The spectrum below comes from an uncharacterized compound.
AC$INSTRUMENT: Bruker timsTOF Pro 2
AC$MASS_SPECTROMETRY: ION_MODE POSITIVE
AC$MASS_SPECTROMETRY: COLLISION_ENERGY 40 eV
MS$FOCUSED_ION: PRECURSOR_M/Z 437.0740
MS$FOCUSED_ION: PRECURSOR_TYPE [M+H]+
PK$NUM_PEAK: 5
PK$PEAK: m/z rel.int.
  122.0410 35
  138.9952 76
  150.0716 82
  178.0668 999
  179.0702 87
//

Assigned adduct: [M+H]+. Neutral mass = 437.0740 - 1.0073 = 436.0667 Da.
Within 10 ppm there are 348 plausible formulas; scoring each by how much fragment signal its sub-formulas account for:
C13H9F5N8O4 +0.1 ppm, 100%
C22H22Cl2O3S +0.1 ppm, 100%
C17H13FN4O9 +0.2 ppm, 100%
C21H16N4O3S2 +0.8 ppm, 100%
C20H18ClFN2O4S +1.7 ppm, 100%
Fragment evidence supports C20H18ClFN2O4S and C13H9F5N8O4 equally; accepted formula C20H18ClFN2O4S at +1.7 ppm with RDBE 12.
Reading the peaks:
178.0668 C10H9FNO+, loss of C10H10ClNO3S
150.0716 C9H9FN+, loss of C11H10ClNO4S
122.0410 C7H5FN+, loss of C13H14ClNO4S
Structural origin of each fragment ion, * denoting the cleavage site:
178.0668 *C1CC(=O)N(c2ccccc2F)C1
122.0410 *CN(*)c1ccccc1F
We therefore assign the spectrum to O=C1CC(NC(=O)C2(S(=O)(=O)c3ccc(Cl)cc3)CC2)CN1c1ccccc1F, a compound of formula C20H18ClFN2O4S.
